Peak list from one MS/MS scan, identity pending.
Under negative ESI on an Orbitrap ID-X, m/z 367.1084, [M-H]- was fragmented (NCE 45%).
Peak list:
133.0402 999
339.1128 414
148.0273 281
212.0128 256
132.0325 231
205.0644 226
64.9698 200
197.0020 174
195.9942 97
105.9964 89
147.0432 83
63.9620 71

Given [M-H]-, one obtains M = 367.1084 + 1.0073 = 368.1157 Da.
5 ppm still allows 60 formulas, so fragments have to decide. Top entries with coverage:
C15H20N4O5S +0.6 ppm, 100%
C13H22F2N4O2S2 +1.2 ppm, 100%
C12H21FN4O6S -2.5 ppm, 100%
C10H21ClN8O3S +3.0 ppm, 100%
Tie-break: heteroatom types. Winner C15H20N4O5S (+0.6 ppm, RDBE 8); runner-up C13H22F2N4O2S2 needs more element kinds.
How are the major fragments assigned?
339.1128 C14H19N4O4S-, loss of carbon monoxide (CO)
212.0128 C7H6N3O3S-, loss of C8H13NO2
205.0644 C7H13N2O3S-, loss of C8H6N2O2
133.0402 C7H5N2O-, loss of C8H14N2O4S
132.0325 C7H4N2O-, loss of C8H15N2O4S
With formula C15H20N4O5S, the structure that explains the spectrum is CC(NS(=O)(=O)c1ccc2[nH]c(=O)c(=O)[nH]c2c1)C(=O)NC(C)(C)C.
